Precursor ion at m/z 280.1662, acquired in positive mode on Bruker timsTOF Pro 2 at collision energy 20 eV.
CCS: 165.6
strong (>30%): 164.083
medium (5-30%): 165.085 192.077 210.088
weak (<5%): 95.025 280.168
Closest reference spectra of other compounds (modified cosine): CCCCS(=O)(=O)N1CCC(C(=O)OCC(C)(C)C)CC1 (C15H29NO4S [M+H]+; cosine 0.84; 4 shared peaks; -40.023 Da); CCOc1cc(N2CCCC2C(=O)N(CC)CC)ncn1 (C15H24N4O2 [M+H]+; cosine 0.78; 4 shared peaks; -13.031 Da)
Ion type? [M+H]+
Which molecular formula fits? C14H21N3O3
Precursor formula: C14H22N3O3+
Which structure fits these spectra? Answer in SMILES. n1(C(CC)CC)nccc1C(=O)NC1(C(=O)O)CCC1
